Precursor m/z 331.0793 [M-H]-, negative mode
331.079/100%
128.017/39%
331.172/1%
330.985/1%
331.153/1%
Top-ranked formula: C13H20N2O4S2. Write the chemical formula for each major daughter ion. 128.017 C5H6NOS-. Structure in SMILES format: O1CCC(CCC(=O)NS(=O)(=O)c2nc(C)c(C)s2)CC1. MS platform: Orbitrap ID-X. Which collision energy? 20% (normalized).
